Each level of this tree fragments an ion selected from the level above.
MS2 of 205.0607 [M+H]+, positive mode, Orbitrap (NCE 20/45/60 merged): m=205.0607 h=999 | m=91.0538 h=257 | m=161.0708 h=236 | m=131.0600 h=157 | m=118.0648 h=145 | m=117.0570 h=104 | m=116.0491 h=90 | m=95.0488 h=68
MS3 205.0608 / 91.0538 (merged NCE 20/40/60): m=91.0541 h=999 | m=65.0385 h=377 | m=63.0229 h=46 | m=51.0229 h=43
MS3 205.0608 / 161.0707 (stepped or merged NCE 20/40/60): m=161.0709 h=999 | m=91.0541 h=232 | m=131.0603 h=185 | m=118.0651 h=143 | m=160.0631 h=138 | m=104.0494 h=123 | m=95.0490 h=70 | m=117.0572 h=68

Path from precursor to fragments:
C10H9N2O3+, minus CO2 gives C9H9N2O+
Formula: C10H8N2O3
Smiles: O=C(O)c1ccc(-n2cc[nH]c2=O)cc1
Name: 4-(2-oxo-2,3-dihydro-1H-imidazol-1-yl)benzoic acid
